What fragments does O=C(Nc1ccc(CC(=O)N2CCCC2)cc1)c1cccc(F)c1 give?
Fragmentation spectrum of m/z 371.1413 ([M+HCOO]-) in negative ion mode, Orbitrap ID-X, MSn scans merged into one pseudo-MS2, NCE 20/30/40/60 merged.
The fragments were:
HIGH [over 30%]: 95.0302; 325.1358
MID [5 to 30%]: 75.0239; 227.0751; 229.0982
LOW [up to 5%]: 41.9983; 158.0246; 201.0669
